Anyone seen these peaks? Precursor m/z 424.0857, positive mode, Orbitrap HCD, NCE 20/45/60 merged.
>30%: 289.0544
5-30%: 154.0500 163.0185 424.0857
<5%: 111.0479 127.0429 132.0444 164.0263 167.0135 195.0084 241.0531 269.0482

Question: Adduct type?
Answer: [M+H]+
Question: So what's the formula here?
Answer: C22H15ClFN3O3
Question: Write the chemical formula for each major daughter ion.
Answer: 289.0544 C15H11ClFN2O+
Question: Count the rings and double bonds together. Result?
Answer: 16
Question: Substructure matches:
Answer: amide; benzene ring; pyridine; aryl fluoride; aryl chloride
Question: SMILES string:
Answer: Cc1ccc(C(=O)Nc2ccc(Oc3ccnc4cc(Cl)ccc34)c(F)c2)c(=O)[nH]1
